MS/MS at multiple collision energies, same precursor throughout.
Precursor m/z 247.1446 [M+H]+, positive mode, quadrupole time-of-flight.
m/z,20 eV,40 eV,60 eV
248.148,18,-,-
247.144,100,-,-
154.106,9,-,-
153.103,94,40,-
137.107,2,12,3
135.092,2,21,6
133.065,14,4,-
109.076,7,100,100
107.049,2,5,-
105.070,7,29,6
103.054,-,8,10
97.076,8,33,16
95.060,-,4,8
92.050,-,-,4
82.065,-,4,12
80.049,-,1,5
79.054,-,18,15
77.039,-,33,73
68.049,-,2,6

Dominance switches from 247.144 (C14H19N2O2+) to 109.076 (C6H9N2+) across the collision energy range.
Q: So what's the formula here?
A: C14H18N2O2
Q: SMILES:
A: Cc1cc(C)n(CC(O)COc2ccccc2)n1
